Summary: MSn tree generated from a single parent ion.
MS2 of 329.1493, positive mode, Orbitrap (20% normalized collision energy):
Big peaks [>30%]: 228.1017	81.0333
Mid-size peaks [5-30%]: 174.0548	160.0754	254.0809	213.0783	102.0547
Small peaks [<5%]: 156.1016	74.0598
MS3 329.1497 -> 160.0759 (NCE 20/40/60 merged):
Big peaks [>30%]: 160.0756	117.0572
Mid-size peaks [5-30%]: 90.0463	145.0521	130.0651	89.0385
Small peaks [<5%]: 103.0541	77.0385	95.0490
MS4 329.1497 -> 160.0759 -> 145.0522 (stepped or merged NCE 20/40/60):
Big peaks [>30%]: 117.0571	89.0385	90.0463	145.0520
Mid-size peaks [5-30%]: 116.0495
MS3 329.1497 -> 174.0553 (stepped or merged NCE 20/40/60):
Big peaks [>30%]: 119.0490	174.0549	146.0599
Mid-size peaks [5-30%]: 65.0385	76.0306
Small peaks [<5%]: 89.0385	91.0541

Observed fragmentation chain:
C18H21N2O4+ -(C8H13NO2)-> C10H8NO2+
{"adduct": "[M+H]+", "formula": "C18H20N2O4", "smiles": "COCCN(Cc1ccoc1)C(=O)c1cc2ccc(OC)cc2[nH]1"}
